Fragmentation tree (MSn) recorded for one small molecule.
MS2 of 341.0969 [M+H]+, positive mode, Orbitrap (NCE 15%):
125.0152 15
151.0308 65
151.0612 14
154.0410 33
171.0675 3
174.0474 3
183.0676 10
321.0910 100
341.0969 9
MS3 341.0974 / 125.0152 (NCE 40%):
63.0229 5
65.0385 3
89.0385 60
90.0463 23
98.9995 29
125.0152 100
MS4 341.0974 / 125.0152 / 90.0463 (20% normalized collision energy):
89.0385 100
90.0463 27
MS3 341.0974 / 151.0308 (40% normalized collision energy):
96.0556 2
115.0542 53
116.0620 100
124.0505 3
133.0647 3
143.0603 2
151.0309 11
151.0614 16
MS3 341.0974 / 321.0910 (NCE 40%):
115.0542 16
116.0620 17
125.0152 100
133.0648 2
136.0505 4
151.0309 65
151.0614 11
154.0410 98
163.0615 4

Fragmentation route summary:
C15H16ClF2N4O+, minus C8H10F2N4O gives C7H6Cl+, minus Cl gives C7H6+
C15H16ClF2N4O+, minus C6H8F2N4O gives C9H8Cl+
C15H16ClF2N4O+, minus FH gives C15H15ClFN4O+
Q: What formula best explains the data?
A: C15H15ClF2N4O
Q: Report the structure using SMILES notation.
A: Cn1ncc(NC(=O)N2CC(c3ccc(Cl)cc3)C2)c1C(F)F
